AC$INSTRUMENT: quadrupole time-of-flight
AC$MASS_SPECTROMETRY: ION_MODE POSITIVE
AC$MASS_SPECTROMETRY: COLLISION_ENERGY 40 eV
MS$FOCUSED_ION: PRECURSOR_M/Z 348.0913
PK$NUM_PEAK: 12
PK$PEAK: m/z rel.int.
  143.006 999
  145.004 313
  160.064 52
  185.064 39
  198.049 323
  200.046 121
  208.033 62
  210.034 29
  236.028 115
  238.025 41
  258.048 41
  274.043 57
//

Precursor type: [M+H]+
Computed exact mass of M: 347.0837
PRECURSOR_FORMULA: C17H16ClFN3O2+
Can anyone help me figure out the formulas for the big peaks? 274.043 C15H10ClFNO+; 208.033 C11H8ClFN+; 198.049 C10H10ClFN+; 143.006 C7H5ClF+
Looking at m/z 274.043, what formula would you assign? C15H10ClFNO+
Which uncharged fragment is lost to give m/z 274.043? C2H6N2O
Elemental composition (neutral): C17H15ClFN3O2
How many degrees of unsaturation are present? 11
Structural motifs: amide; benzene ring; pyridine; aryl fluoride; aryl chloride
Annotated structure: NC(=O)c1ccc(C(=O)N(Cc2c(F)cccc2Cl)C2CC2)cn1
